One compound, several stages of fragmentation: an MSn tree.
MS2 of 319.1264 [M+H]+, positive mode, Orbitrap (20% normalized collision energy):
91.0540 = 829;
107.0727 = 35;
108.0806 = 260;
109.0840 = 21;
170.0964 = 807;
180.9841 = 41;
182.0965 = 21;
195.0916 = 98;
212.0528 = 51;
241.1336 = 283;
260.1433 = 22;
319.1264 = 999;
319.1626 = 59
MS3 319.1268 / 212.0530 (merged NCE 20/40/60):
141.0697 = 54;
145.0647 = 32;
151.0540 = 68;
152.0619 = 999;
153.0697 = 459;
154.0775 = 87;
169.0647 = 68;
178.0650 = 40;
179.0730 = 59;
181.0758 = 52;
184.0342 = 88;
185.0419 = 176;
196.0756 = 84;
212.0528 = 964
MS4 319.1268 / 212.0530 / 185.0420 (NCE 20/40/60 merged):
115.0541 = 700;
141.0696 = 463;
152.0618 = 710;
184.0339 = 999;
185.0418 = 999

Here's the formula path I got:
C20H19N2S+, minus C7H9N gives C13H10NS+, minus CHN gives C12H9S+
FORMULA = C20H18N2S
SMILES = S=C(NCc1ccccc1)Nc1ccc(-c2ccccc2)cc1
NAME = 1-benzyl-3-(biphenyl-4-yl)thiourea
